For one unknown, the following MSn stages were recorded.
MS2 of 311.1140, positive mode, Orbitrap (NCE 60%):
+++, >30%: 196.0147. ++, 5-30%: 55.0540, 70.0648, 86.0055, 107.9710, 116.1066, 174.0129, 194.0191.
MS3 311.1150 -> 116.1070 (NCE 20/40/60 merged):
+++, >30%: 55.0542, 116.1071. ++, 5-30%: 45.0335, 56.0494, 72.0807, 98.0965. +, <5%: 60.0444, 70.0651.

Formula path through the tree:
C11H18F3N4OS+ -(C5H4F3N3S)-> C6H14NO+
Adduct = [M+H]+
Formula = C11H17F3N4OS
Smiles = CC1(C)CN(CCNc2nc(C(F)(F)F)ns2)CCO1
